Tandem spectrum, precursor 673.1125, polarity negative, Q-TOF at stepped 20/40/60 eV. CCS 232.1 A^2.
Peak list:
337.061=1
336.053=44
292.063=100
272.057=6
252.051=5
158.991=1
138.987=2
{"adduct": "[2M-H]-", "formula": "C13H14F3NO4S", "smiles": "C1(C)(CC(F)F)CN(S(=O)(=O)c2ccc(C(=O)O)c(F)c2)C1"}
